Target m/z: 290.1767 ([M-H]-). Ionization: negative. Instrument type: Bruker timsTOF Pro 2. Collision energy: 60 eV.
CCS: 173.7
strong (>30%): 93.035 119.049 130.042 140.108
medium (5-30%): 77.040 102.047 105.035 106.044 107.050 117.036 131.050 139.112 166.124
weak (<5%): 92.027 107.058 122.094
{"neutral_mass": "291.1834", "formula": "C17H25NO3", "fragments": "140.108 C8H14NO-; 119.049 C8H7O-; 93.035 C6H5O-", "rdbe": "6", "groups": "amide, phenol, alcohol, benzene ring", "smiles": "O=C(NC(CO)Cc1ccc(O)cc1)C1CCCCCC1"}
